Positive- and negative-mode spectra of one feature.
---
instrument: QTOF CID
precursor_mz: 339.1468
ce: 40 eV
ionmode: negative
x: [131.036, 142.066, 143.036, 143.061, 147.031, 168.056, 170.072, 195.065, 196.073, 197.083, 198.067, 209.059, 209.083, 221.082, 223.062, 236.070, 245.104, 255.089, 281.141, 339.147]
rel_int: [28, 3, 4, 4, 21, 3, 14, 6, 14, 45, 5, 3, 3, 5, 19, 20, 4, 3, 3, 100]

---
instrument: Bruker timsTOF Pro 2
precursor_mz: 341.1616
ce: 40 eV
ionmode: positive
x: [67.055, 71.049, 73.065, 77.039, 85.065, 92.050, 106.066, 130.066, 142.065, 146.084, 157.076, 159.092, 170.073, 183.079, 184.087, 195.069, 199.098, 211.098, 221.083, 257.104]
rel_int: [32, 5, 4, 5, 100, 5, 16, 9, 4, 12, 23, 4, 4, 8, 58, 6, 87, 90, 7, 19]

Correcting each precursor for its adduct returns 340.1541 from 339.1468 as [M-H]-; 340.1543 from 341.1616 as [M+H]+.
Predicted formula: C18H20N4O3. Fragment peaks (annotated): from the [M+H]+ precursor, 211.098 C12H11N4+; 199.098 C11H11N4+; 184.087 C11H10N3+; 85.065 C5H9O+; 67.055 C5H7+. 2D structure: Cc1c(C#N)nn(-c2ccccc2)c1NC(=O)COCC1CCCO1. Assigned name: N-(3-cyano-4-methyl-1-phenyl-1H-pyrazol-5-yl)-2-[(oxolan-2-yl)methoxy]acetamide.
